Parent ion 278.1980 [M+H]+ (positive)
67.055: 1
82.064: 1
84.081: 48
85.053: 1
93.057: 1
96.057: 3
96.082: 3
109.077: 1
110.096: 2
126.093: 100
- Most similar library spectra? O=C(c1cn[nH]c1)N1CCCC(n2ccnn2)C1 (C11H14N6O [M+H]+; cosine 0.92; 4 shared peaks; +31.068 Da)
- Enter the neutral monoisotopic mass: 277.1903
- Formula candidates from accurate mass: C14H23N5O (+1.7 ppm), C11H24FN5O2 (-2.5 ppm), C12H28N3O2P (-4.3 ppm), C13H27NO5 (+6.5 ppm); 6 CHNOPSFCl formulas within 10 ppm
- Identify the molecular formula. C14H23N5O
- Mass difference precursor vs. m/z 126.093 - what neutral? C7H12N4
- Functional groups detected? amide, tertiary amine, pyrrolidine
- Structural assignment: CC(=O)N(CC1CCCN1Cc1cnnn1C)C1CC1
- Which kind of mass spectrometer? Bruker timsTOF Pro 2
- CE: 40 eV
- CCS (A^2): 159.2
